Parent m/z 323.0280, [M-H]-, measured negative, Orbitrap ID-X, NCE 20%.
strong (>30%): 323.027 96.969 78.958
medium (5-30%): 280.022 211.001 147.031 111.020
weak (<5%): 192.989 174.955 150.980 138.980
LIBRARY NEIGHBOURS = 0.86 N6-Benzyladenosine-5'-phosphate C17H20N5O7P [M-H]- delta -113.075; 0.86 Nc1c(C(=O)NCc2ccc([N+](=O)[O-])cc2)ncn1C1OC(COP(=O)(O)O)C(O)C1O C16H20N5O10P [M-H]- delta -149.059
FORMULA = C9H13N2O9P
PRECURSOR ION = C9H12N2O9P-
FRAGMENTS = 280.022 C8H11NO8P-, 211.001 C5H8O7P-, 150.980 C3H4O5P-, 138.980 C2H4O5P-, 111.020 C4H3N2O2-, 96.969 H2O4P-, 78.958 O3P-
DIAGNOSTIC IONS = 96.969 = dihydrogen phosphate, 78.958 = metaphosphate
NP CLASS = Carbohydrates > Nucleosides
SMILES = P(=O)(O)(O)OCC1OC(n2ccc(=O)[nH]c2=O)C(O)C1O
NAME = Uridine 5'-monophosphate
REPORTED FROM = Homo sapiens, Caenorhabditis elegans, Escherichia coli
